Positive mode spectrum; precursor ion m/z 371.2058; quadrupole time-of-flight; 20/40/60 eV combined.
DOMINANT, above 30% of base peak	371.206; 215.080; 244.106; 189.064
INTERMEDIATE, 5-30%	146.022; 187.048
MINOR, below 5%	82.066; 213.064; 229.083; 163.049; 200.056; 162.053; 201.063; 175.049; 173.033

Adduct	[M+H]+
Formula	C18H25F3N4O
Fragments	244.106 C11H13F3N3+, 215.080 C10H10F3N2+, 189.064 C8H8F3N2+, 187.048 C8H6F3N2+, 146.022 C6H3F3N+
Groups	amide, tertiary amine, pyridine, piperazine, trifluoromethyl
Smiles	O=C(CN1CCN(c2cc(C(F)(F)F)ccn2)CC1)N1CCCCCC1
Name	1-(azepan-1-yl)-2-{4-[4-(trifluoromethyl)pyridin-2-yl]piperazin-1-yl}ethan-1-one
